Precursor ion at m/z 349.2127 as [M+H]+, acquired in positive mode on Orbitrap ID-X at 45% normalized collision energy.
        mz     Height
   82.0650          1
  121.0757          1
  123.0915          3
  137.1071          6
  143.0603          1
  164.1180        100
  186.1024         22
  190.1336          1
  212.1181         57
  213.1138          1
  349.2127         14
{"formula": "C20H24N6", "smiles": "Cc1nc(C)c(C)c(N2CCN(c3nc4ccccc4nc3C)CC2)n1", "name": "2-methyl-3-[4-(2,5,6-trimethylpyrimidin-4-yl)piperazin-1-yl]quinoxaline"}
